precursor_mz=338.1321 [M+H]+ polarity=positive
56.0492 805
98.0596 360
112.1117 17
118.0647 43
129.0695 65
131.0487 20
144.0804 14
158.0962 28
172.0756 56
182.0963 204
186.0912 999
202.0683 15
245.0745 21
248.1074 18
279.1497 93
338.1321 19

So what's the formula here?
C19H19N3OS
MS2 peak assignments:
279.1497 C18H19N2O+, 186.0912 C12H12NO+, 129.0695 C10H9+, 98.0596 C5H8NO+, 56.0492 C3H6N+
RDB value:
12
Structural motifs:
amide, benzene ring
Tentative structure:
CC1=C(C(=O)Nc2ccccc2)C(c2ccccc2)NC(=S)N1C
Compound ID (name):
1,6-dimethyl-N,4-diphenyl-2-thioxo-1,2,3,4-tetrahydropyrimidine-5-carboxamide
MS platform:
Orbitrap ID-X
Energy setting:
30% (normalized)
